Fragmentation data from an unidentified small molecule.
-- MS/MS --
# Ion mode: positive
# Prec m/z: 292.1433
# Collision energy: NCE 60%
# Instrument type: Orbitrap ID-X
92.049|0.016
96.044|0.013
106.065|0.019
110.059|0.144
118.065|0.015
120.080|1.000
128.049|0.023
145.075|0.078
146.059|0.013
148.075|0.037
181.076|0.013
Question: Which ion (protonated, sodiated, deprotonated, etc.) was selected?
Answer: [M+H]+
Question: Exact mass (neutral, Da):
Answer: 291.1372
Question: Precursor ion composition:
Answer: C18H18N3O+
Question: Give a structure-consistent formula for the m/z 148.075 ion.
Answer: C9H10NO+
Question: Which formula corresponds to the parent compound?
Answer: C18H17N3O
Question: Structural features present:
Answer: amide, benzene ring, pyridine
Question: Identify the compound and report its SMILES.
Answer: O=C(CCCc1ccccn1)Nc1cnc2ccccc2c1
